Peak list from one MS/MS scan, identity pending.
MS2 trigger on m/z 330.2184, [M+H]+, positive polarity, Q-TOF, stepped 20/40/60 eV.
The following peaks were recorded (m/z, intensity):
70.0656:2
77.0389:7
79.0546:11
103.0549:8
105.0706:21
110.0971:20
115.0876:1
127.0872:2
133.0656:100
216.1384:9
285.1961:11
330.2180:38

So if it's [M+H]+, the molecule itself is 330.2184 - 1.0073 = 329.2111 Da.
My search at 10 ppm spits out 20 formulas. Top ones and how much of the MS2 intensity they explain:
C19H27N3O2 +2.4 ppm, 100%
C16H31ClF3N +4.3 ppm, 52%
C14H28ClN7 +5.0 ppm, 84%
C12H24FN9O +7.1 ppm, 100%
C14H25F2N7 -8.6 ppm, 41%
Tied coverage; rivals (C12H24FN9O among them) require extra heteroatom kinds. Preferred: C19H27N3O2, +2.4 ppm, RDBE 8.
Candidate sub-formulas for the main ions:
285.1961 C18H25N2O+, loss of formamide (or NH3 + CO) (CH3NO)
133.0656 C9H9O+, loss of C10H19N3O
110.0971 C7H12N+, loss of C12H16N2O2
105.0706 C8H9+, loss of C11H19N3O2
79.0546 C6H7+, loss of C13H21N3O2
Cleaved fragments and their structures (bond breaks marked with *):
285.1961 *C1CCCN1C1CCN(C(=O)c2ccc(CC)cc2)CC1
133.0656 *C(=O)c1ccc(CC)cc1
105.0706 *c1ccc(CC)cc1
79.0546 *c1ccc(*)cc1
This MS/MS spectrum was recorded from CCc1ccc(C(=O)N2CCC(N3CCCC3C(N)=O)CC2)cc1, which has the formula C19H27N3O2.
Stereochemical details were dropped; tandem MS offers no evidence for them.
